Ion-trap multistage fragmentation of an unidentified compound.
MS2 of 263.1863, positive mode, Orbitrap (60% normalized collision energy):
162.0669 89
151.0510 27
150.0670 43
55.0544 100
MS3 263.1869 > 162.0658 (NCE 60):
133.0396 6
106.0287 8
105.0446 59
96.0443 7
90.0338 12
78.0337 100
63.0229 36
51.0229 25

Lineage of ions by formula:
C14H23N4O+ -(C6H15N)-> C8H8N3O+
1. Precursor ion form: [M+H]+
2. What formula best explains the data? C14H22N4O
3. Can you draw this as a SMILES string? CNC(=O)Nc1cnc(N2CCCCC2C)c(C)c1
